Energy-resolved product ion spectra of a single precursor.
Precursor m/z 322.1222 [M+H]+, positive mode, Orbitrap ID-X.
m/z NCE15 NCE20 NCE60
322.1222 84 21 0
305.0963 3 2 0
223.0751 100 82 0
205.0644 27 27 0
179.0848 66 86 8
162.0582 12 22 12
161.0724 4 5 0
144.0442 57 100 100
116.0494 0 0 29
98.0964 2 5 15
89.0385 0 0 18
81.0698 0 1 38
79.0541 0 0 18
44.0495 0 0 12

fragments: 205.0644 C7H13N2O3S+, 179.0848 C6H15N2O2S+, 162.0582 C6H12NO2S+, 144.0442 C9H6NO+, 116.0494 C8H6N+, 98.0964 C6H12N+, 81.0698 C6H9+, 79.0541 C6H7+
formula: C15H19N3O3S
smiles: NS(=O)(=O)CC1CCCN(C(=O)c2cc3ccccc3[nH]2)C1
